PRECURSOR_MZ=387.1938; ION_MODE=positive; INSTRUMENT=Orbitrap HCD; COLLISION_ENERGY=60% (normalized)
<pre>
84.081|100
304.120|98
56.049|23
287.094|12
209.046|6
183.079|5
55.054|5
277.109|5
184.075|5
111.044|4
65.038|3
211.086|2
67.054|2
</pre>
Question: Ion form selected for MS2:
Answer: [M+H]+
Question: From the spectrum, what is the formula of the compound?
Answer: C22H22N6O
Question: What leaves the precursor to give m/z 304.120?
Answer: C5H9N
Question: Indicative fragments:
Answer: 84.081 = tetrahydropyridinium (piperidine type)
Question: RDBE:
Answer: 15
Question: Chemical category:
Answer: Benzene and substituted derivatives / Diphenylethers
Question: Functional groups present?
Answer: secondary amine; benzene ring; piperidine; pyrazole; pyrimidine
Question: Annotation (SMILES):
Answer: Nc1ncnc2c1c(-c1ccc(Oc3ccccc3)cc1)nn2C1CCCNC1
Question: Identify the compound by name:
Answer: Btk inhibitor 1
